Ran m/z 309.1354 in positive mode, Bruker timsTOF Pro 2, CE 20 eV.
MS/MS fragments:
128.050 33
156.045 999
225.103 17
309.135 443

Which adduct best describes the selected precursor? [M+H]+. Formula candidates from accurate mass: C12H19F3N4S (-0.4 ppm), C17H16N4O2 (+2.6 ppm), C11H18F2N4O4 (-4.8 ppm), C14H26ClO3P (-8.7 ppm), C14H17F5N2 (-10.0 ppm); 36 CHNOPSFCl formulas within 10 ppm. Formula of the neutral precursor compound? C17H16N4O2. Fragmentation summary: 156.045 C10H6NO+, 128.050 C9H6N+. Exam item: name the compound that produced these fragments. 4-[2-(5-methyl-1,2,4-oxadiazol-3-yl)pyrrolidine-1-carbonyl]isoquinoline. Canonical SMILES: Cc1nc(C2CCCN2C(=O)c2cncc3ccccc23)no1.
